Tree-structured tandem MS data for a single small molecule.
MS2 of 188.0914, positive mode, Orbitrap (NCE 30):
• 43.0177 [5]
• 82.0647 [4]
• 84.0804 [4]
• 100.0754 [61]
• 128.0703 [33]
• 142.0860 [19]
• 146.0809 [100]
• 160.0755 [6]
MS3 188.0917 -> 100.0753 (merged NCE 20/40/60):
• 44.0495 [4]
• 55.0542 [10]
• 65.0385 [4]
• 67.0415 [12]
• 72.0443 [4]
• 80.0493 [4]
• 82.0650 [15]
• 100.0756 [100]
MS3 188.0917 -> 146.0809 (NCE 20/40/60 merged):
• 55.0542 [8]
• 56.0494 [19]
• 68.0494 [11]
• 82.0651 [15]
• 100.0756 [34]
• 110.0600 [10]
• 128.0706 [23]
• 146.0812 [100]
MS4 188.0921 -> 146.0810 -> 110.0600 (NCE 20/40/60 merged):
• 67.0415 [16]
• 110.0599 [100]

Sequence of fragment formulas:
C8H14NO4+ -(C3H4O3)-> C5H10NO+
C8H14NO4+ -(C2H2O)-> C6H12NO3+ -(H4O2)-> C6H8NO+
Q: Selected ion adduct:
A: [M+H]+
Q: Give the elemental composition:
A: C8H13NO4
Q: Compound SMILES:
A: C1N(C(C)=O)CCCC1(O)C(=O)O
Q: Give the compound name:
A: 1-acetyl-3-hydroxypiperidine-3-carboxylic acid
